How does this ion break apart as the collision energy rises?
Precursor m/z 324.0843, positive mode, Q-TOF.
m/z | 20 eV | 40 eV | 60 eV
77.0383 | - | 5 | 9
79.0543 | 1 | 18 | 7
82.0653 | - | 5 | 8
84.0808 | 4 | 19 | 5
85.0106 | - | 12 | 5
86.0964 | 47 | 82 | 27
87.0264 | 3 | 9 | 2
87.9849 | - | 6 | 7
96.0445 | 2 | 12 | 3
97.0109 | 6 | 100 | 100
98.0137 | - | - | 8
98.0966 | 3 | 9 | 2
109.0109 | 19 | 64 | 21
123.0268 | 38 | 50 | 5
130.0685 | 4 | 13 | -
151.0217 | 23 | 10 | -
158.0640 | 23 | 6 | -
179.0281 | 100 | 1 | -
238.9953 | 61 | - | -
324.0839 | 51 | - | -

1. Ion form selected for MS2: [M+H]+
2. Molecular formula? C14H17N3O2S2
3. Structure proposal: CCN(C(=O)CSc1nnc(Cc2cccs2)o1)C1CC1
4. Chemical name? N-cyclopropyl-N-ethyl-2-({5-[(thiophen-2-yl)methyl]-1,3,4-oxadiazol-2-yl}sulfanyl)acetamide
